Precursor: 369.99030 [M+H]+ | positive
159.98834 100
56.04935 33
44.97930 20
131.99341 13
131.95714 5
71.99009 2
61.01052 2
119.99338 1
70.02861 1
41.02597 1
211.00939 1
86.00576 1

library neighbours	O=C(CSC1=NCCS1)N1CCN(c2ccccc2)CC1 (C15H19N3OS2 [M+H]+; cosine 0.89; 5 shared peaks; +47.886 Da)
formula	C14H12ClN3OS3
fragments	159.98834 C5H6NOS2+, 131.99341 C4H6NS2+, 131.95714 C3H2NOS2+, 56.04935 C3H6N+, 44.97930 CHS+
smiles	O=C(CSC1=NCCS1)Nc1nc(-c2ccc(Cl)cc2)cs1
instrument	Orbitrap ID-X, MSn scans merged into one pseudo-MS2
collision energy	NCE 15/20/40/60 merged
